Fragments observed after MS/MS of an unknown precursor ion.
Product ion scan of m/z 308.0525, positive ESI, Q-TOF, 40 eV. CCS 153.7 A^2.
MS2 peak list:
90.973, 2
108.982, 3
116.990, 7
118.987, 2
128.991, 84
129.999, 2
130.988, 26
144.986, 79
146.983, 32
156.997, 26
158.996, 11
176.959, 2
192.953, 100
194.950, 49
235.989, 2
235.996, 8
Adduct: [M+H]+
Formula: C12H15ClFNO3S
Groups: sulfonamide; benzene ring; aryl fluoride; aryl chloride
Smiles: CC1CCOCCN1S(=O)(=O)c1c(F)cccc1Cl
